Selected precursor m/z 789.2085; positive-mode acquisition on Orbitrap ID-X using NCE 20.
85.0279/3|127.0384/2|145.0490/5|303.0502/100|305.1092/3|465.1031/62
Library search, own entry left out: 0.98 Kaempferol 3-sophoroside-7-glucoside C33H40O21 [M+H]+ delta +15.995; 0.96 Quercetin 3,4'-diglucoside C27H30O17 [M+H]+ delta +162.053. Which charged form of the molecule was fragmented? [M+H]+. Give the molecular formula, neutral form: C33H40O22. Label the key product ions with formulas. 465.1031 C21H21O12+, 303.0502 C15H11O7+, 145.0490 C6H9O4+. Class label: Phenylpropanoids and polyketides > Flavonoids. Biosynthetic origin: Shikimates and Phenylpropanoids > Flavonoids > Flavonols. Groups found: phenol; alcohol; glycoside; benzene ring. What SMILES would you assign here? O=c1c(OC2OC(CO)C(O)C(O)C2O)c(-c2ccc(O)c(O)c2)oc2cc(OC3OC(COC4OC(CO)C(O)C(O)C4O)C(O)C(O)C3O)cc(O)c12. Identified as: Quercetin 3-O-beta-D-glucose-7-O-beta-D-gentiobioside. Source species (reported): Gleditsia triacanthos.
